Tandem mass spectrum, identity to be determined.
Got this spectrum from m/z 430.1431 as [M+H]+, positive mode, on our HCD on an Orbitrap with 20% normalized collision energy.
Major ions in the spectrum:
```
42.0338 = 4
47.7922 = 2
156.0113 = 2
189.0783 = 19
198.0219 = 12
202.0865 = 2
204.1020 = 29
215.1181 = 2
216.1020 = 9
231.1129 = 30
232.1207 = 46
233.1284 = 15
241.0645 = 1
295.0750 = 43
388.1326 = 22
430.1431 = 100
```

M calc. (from [M+H]+): 430.1431 - 1.0073 = 429.1358 Da
Mass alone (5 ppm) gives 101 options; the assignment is C21H23N3O5S, error 0.0 ppm, RDBE 12.
Interpreting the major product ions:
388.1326 C19H22N3O4S+, loss of ketene (C2H2O)
295.0750 C13H15N2O4S+, loss of C8H9NO
233.1284 C13H17N2O2+, loss of C8H7NO3S
232.1207 C13H16N2O2+, loss of C8H8NO3S
231.1129 C13H15N2O2+, loss of C8H9NO3S
216.1020 C13H14NO2+, loss of C8H10N2O3S
204.1020 C12H14NO2+, loss of C9H10N2O3S
198.0219 C8H8NO3S+, loss of C13H16N2O2
189.0783 C11H11NO2+, loss of C10H13N2O3S
Substructure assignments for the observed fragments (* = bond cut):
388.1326 *Nc1ccc(S(=O)(=O)N2CCC3(C2)C(=O)N(C)c2ccc(OC)cc23)cc1
295.0750 *S(=O)(=O)N1CCC2(C1)C(=O)N(C)c1ccc(OC)cc12
233.1284 *N1CCC2(C1)C(=O)N(C)c1ccc(OC)cc12
232.1207 *N1CCC2(C1)C(=O)N(C)c1ccc(OC)cc12
What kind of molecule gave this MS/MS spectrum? Benzenoids / Benzene and substituted derivatives
Top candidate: N-[4-({5-METHOXY-1-METHYL-2-OXO-1,2-DIHYDROSPIRO[INDOLE-3,3'-PYRROLIDIN]-1'-YL}SULFONYL)PHENYL]ACETAMIDE, C21H23N3O5S, SMILES O(C)c1ccc2c(c1)C1(CCN(S(=O)(=O)c3ccc(NC(C)=O)cc3)C1)C(=O)N2C
